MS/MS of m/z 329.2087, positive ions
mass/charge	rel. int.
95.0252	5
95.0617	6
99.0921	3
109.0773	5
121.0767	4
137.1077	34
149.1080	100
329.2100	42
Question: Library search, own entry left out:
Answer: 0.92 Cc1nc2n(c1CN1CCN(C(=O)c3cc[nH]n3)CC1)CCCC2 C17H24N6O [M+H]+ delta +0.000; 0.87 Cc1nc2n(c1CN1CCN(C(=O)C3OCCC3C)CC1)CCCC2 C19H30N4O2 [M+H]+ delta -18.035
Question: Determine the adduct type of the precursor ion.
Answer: [M+H]+
Question: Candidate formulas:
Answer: C17H24N6O (+0.8 ppm), C17H32N2S2 (+2.2 ppm), C16H28F4O2 (-3.4 ppm), C15H29N4O2P (-4.2 ppm), C14H28N6OS (-9.5 ppm); 25 CHNOPSFCl formulas within 10 ppm
Question: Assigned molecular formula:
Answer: C17H24N6O
Question: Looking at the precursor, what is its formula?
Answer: C17H25N6O+
Question: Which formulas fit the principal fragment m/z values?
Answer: 149.1080 C9H13N2+; 137.1077 C8H13N2+; 121.0767 C7H9N2+; 109.0773 C6H9N2+; 99.0921 C5H11N2+; 95.0617 C5H7N2+; 95.0252 C4H3N2O+
Question: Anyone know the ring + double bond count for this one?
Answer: 9
Question: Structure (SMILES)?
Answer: Cc1nc2n(c1CN1CCN(C(=O)c3cn[nH]c3)CC1)CCCC2
Question: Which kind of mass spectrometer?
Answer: Bruker timsTOF Pro 2
Question: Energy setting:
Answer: stepped 20/40/60 eV
Question: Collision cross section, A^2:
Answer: 203.3
